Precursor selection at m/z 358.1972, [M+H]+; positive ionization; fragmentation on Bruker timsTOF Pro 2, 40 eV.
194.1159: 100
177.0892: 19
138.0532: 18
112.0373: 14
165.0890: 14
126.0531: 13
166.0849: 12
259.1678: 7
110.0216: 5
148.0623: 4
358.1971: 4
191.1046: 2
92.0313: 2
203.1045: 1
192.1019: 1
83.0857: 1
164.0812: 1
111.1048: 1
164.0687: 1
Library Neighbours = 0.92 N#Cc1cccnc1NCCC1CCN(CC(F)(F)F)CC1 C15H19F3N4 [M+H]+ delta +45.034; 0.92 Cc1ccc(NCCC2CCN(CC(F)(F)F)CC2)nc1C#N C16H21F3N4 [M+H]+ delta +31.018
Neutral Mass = 357.1889
Formula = C15H22F3N7
Fragments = 194.1159 C9H15F3N+; 177.0892 C9H12F3+; 138.0532 C5H7F3N+
Smiles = Cn1ncc2c(N)nc(NCCC3CCN(CC(F)(F)F)CC3)nc21
Name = 1-methyl-N6-{2-[1-(2,2,2-trifluoroethyl)piperidin-4-yl]ethyl}-1H-pyrazolo[3,4-d]pyrimidine-4,6-diamine
